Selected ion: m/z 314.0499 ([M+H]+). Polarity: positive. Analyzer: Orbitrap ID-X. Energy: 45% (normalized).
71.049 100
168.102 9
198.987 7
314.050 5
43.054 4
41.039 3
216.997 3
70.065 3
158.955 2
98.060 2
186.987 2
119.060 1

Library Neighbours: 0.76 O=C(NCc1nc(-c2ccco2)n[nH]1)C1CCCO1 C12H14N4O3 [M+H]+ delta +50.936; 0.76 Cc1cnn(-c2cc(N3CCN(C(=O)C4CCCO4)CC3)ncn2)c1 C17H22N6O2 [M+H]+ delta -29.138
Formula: C12H16BrN3O2
Fragments: 198.987 C7H8BrN2+; 168.102 C9H14NO2+; 71.049 C4H7O+; 43.054 C3H7+; 41.039 C3H5+
Rdbe: 6
Smiles: O=C(C1CCCO1)N1CC(Cn2cc(Br)cn2)C1
